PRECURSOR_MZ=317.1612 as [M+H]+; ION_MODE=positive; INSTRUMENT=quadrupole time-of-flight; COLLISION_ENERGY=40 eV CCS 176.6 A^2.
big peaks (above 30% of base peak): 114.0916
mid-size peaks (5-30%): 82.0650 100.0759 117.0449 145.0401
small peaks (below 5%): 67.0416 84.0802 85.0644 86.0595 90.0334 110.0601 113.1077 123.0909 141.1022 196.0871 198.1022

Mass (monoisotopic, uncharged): 316.1535
Composition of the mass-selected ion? C16H21N4O3+
Annotated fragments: 145.0401 C8H5N2O+, 117.0449 C7H5N2+, 114.0916 C6H12NO+, 110.0601 C6H8NO+, 100.0759 C5H10NO+, 85.0644 C5H9O+, 84.0802 C5H10N+, 82.0650 C5H8N+
Peak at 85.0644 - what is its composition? C5H9O+
Neutral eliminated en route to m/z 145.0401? C8H16N2O2
Predicted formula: C16H20N4O3
What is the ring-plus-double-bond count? 9
Key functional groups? amide, methoxy, nitrile, pyridine, pyrrolidine
Putative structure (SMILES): CNC(=O)C1(COC)CCCN1C(=O)Cc1ccc(C#N)nc1
Known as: 1-[2-(6-cyanopyridin-3-yl)acetyl]-2-(methoxymethyl)-N-methylpyrrolidine-2-carboxamide
